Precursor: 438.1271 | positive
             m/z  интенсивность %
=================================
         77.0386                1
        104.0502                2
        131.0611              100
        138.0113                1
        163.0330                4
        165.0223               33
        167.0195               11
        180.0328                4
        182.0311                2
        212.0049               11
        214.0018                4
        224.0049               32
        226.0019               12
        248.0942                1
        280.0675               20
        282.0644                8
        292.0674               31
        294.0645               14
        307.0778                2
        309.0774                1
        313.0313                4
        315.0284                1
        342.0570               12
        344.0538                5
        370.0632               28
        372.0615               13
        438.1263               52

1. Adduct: [M+H]+
2. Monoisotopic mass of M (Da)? 437.1189
3. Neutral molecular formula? C21H20ClN7S
4. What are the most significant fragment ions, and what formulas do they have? 370.0632 C16H13ClN7S+; 292.0674 C14H15ClN3S+; 280.0675 C13H15ClN3S+; 224.0049 C9H7ClN3S+; 212.0049 C8H7ClN3S+; 180.0328 C8H7ClN3+; 163.0330 C8H7N2S+
5. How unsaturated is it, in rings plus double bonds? 15
6. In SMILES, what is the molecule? Clc1ccccc1-c1nnc(SCc2nnnn2-c2ccccc2)n1C1CCCC1
7. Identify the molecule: 5-({[5-(2-chlorophenyl)-4-cyclopentyl-4H-1,2,4-triazol-3-yl]sulfanyl}methyl)-1-phenyl-1H-1,2,3,4-tetrazole
8. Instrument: Bruker timsTOF Pro 2
9. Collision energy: 20 eV
10. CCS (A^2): 206.0
